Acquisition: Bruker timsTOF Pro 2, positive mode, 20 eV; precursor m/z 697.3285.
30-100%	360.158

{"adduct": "[2M+Na]+", "formula": "C18H24FNO4", "fragments": "360.158 C18H24FNNaO4+", "rdbe": "7"}
